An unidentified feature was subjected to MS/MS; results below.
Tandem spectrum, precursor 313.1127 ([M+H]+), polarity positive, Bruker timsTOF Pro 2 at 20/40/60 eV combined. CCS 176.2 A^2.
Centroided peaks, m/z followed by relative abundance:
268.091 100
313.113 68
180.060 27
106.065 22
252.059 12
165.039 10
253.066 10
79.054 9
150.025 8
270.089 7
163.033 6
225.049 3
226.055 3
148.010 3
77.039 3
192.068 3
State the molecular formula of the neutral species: C16H16N4OS. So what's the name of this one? 2-({6-ethylthieno[2,3-d]pyrimidin-4-yl}amino)-2-phenylacetamide. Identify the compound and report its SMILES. CCc1cc2c(NC(C(N)=O)c3ccccc3)ncnc2s1.
